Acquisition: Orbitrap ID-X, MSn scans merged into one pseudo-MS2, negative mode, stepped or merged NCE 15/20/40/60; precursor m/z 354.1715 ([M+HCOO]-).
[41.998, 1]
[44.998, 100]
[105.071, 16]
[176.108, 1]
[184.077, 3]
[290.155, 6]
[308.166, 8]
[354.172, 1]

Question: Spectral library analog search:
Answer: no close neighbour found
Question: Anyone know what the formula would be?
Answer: C20H23NO2
Question: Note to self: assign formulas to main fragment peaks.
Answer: 308.166 C20H22NO2-; 290.155 C20H20NO-; 105.071 C8H9-
Question: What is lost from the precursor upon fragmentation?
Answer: CH2O2 (formic acid from the adduct) to 308.166
Question: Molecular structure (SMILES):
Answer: Cc1cccc(CC(=O)NCC2(O)CCc3ccccc3C2)c1
